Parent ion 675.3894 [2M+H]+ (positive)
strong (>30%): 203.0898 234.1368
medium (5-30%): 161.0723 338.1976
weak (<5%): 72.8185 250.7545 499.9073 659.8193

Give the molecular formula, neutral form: C19H23N5O
What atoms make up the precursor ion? C38H47N10O2+
What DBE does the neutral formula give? 11
SMILES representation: CCn1cc(C(=O)N(C)C(C)c2ccccc2)c(-c2cnn(C)c2)n1
Instrument: Bruker timsTOF Pro 2
Which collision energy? 60 eV
CCS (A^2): 256.7
